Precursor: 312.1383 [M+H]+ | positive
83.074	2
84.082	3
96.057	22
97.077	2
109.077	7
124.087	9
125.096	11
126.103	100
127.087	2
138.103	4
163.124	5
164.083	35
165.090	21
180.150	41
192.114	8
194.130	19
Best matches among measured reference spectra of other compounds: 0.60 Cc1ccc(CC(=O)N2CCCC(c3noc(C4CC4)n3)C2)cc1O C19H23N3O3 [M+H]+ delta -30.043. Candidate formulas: C14H21N3O3S (+2.1 ppm), C19H18FNO2 (-3.6 ppm), C10H21N3O8 (-5.9 ppm), C16H19F2NO3 (-7.3 ppm), C14H18FN3O4 (+9.3 ppm); 34 CHNOPSFCl formulas within 10 ppm. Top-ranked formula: C14H21N3O3S. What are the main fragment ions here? 194.130 C10H16N3O+, 192.114 C10H14N3O+, 164.083 C8H10N3O+, 126.103 C6H12N3+, 124.087 C6H10N3+. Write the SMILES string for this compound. c1(C2CC2)nc(C2CCCN(S(=O)(=O)CCC=C)C2)no1. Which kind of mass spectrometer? Bruker timsTOF Pro 2. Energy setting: 40 eV. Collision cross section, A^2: 167.3.
